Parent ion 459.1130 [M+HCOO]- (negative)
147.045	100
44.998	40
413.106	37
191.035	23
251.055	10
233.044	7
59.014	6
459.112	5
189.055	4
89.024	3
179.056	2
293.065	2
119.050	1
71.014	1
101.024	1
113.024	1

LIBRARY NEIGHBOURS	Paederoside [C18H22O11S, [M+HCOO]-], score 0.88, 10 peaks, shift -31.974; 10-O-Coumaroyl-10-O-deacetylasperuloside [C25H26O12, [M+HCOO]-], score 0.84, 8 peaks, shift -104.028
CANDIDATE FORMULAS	C18H22O11 (-3.4 ppm), C21H25Cl2FO3 (-4.1 ppm), C10H24ClFN4O10 (-4.1 ppm), C14H26N2O8S2 (+4.2 ppm); 110 CHNOPSFCl formulas within 5 ppm
FORMULA	C18H22O11
DIAGNOSTIC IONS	59.014 = acetate or sugar cross-ring ion
NP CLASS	Terpenoids / Monoterpenoids / Iridoids monoterpenoids
NAME	Asperuloside
SMILES	CC(=O)OCC1=CC2OC(=O)C3=COC(OC4OC(CO)C(O)C(O)C4O)C1C32
REPORTED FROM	Morinda citrifolia, Paederia scandens, Paederia foetida, Galium mollugo and 56 more
INSTRUMENT	Orbitrap ID-X
COLLISION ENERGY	20% (normalized)
